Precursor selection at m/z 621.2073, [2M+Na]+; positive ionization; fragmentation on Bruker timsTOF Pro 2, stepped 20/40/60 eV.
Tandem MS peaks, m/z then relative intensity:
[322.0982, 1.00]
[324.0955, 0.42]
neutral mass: 299.1088
formula: C15H19ClFNO2
fragments: 322.0982 C15H19ClFNNaO2+
